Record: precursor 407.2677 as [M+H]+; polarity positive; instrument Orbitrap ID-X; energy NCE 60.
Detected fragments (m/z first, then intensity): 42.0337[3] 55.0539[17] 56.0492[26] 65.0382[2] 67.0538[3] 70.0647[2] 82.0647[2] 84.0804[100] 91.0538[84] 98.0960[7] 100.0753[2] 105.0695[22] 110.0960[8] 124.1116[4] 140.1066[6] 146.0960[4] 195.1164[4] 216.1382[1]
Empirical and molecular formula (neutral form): C26H34N2O2. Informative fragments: 91.0538 = benzyl/tropylium; 84.0804 = tetrahydropyridinium (piperidine type). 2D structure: Cc1cccc(CC(=O)N2CCC(N3CCCC3COCc3ccccc3)CC2)c1.
